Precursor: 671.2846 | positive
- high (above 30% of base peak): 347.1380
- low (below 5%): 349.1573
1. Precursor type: [2M+Na]+
2. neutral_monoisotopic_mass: 324.1474
3. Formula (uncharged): C19H20N2O3
4. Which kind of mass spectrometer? Bruker timsTOF Pro 2
5. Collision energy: 60 eV
6. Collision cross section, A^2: 256.6
